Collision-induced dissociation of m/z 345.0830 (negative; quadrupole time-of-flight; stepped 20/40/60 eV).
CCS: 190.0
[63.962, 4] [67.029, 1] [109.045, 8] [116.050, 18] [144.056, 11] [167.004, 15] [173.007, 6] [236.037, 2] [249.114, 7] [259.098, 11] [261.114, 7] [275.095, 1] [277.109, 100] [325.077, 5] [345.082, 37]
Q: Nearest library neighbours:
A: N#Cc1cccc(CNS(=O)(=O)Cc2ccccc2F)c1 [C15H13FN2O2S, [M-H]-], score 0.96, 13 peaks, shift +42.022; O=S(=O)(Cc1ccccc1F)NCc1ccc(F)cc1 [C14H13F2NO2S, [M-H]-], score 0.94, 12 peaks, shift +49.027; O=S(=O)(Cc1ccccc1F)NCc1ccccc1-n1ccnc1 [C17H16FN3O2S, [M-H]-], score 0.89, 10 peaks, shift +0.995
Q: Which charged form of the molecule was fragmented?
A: [M-H]-
Q: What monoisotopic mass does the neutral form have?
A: 346.0900
Q: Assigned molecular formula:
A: C16H15FN4O2S
Q: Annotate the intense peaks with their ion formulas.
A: 325.077 C16H13N4O2S-; 173.007 C7H6FO2S-; 144.056 C8H6N3-; 63.962 O2S-
Q: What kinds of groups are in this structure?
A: sulfonamide, benzene ring, pyridine, pyrazole, aryl fluoride
Q: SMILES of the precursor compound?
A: O=S(=O)(Cc1ccccc1F)NCc1ccc(-n2cccn2)nc1
